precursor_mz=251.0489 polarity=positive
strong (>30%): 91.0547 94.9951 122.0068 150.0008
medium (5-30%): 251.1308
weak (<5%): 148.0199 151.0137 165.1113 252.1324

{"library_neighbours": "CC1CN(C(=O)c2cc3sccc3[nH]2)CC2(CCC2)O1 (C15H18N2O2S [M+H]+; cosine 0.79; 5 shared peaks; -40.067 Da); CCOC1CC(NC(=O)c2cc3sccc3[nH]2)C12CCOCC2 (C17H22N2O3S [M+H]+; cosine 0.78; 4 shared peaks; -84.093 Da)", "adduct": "[M+H-NH3]+", "formula": "C11H13N3O3S", "fragments": "150.0008 C7H4NOS+; 122.0068 C6H4NS+", "rdbe": "7", "smiles": "COCC(NC(=O)c1cc2sccc2[nH]1)C(N)=O", "instrument": "Bruker timsTOF Pro 2", "collision_energy": "stepped 20/40/60 eV", "ccs": "160.3"}
